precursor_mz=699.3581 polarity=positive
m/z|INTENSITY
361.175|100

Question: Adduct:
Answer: [2M+Na]+
Question: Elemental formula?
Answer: C18H22N6O
Question: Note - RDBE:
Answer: 11
Question: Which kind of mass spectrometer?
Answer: Bruker timsTOF Pro 2
Question: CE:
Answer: 20/40/60 eV combined
